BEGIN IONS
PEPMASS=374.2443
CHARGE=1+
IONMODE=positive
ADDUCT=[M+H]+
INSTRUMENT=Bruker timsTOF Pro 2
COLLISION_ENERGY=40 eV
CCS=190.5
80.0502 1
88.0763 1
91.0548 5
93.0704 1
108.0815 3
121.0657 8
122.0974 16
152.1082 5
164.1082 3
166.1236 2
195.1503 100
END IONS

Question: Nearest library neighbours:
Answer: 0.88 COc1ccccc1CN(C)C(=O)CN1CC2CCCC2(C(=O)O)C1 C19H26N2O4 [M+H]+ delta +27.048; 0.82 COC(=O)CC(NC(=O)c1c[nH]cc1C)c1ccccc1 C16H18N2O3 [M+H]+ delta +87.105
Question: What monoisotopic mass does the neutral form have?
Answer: 373.2365
Question: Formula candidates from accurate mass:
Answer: C21H31N3O3 (+1.3 ppm), C21H31F4N (-6.0 ppm), C26H31NO (-9.5 ppm); 29 CHNOPSFCl formulas within 10 ppm
Question: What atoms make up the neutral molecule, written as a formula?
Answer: C21H31N3O3
Question: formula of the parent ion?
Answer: C21H32N3O3+
Question: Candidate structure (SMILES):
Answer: COc1ccccc1CN(C)C(=O)CN1CC2(CCNCC2)C2COCC21
